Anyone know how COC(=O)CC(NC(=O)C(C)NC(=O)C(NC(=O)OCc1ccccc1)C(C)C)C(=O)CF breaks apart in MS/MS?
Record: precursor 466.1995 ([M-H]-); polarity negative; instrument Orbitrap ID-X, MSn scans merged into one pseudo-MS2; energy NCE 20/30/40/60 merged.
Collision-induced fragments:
pico 41.003 intens. 20
pico 41.998 intens. 36
pico 65.998 intens. 3
pico 68.014 intens. 8
pico 87.056 intens. 3
pico 97.004 intens. 5
pico 110.025 intens. 100
pico 113.036 intens. 4
pico 141.067 intens. 14
pico 142.051 intens. 38
pico 168.030 intens. 4
pico 169.049 intens. 11
pico 169.098 intens. 8
pico 212.104 intens. 95
pico 288.099 intens. 3
pico 306.108 intens. 9
pico 312.155 intens. 4
pico 320.123 intens. 3
pico 338.134 intens. 60
pico 358.140 intens. 28
